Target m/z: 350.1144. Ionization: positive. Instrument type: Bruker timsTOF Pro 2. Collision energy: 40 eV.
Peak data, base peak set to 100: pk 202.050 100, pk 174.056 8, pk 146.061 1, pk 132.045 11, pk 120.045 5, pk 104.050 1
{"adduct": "[M+H]+", "neutral_mass": "349.1063", "fragments": "202.050 C11H8NO3+, 174.056 C10H8NO2+, 132.045 C8H6NO+", "formula": "C19H15N3O4", "smiles": "N1(C(=O)c2ccc(N3C(=O)CCC3=O)cc2)CC(=O)Nc2ccccc21"}
